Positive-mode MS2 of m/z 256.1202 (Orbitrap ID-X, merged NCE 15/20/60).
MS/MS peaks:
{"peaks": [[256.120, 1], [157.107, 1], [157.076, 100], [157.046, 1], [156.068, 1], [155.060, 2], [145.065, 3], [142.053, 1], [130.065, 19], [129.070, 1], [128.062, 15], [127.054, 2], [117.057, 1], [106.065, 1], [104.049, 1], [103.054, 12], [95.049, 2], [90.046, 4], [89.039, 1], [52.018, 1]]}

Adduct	[M+H]+
Formula	C13H13N5O
Smiles	c1cc(Cn2cc(CO)nn2)ccc1-n1cccn1
